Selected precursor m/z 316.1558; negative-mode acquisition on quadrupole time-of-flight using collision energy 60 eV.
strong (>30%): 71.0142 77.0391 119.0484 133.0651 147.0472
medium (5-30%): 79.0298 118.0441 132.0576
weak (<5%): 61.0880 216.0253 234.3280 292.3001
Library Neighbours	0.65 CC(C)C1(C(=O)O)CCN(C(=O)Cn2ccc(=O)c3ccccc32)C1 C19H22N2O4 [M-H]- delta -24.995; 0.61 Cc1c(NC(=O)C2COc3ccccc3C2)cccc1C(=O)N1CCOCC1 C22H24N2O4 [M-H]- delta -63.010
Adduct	[M-H]-
Candidate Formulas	C18H23NO4 (+1.2 ppm), C8H24FN7O3S (-4.6 ppm), C8H25Cl2N9 (+6.6 ppm), C16H20FN5O (-6.7 ppm), C14H19N7O2 (+9.6 ppm); 26 CHNOPSFCl formulas within 10 ppm
Formula	C18H23NO4
Precursor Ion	C18H22NO4-
Groups	carboxylic acid; amide; methoxy; benzene ring
Smiles	COc1ccccc1CC(CNC(=O)C1CC=CCC1)C(=O)O
